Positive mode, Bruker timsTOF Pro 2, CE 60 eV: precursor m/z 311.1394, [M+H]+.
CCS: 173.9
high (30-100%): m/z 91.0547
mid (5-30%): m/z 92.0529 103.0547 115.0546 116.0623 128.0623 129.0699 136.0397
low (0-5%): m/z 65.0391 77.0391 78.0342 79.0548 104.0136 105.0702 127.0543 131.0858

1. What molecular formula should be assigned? C18H18N2O3
2. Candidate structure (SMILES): COC(=O)c1cccc(C(=O)NC2CCC2c2ccccc2)n1
3. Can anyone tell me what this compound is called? rac-methyl 6-{[(1R,2R)-2-phenylcyclobutyl]carbamoyl}pyridine-2-carboxylate
